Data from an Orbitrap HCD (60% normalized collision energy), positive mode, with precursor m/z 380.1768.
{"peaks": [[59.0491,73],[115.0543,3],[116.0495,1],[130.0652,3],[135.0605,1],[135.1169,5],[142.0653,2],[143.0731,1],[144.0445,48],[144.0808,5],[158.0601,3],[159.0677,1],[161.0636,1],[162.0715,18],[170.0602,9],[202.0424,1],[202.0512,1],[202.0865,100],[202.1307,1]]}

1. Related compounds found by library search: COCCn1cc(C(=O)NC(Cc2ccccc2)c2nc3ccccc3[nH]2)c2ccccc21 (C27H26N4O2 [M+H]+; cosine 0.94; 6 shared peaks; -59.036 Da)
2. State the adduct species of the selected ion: [M+H]+
3. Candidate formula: C22H22FN3O2
4. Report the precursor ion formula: C22H23FN3O2+
5. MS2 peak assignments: 202.0865 C12H12NO2+, 144.0445 C9H6NO+, 59.0491 C3H7O+
6. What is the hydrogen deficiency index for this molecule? 13
7. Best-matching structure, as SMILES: COCCn1cc(C(=O)NCCc2c[nH]c3ccc(F)cc23)c2ccccc21
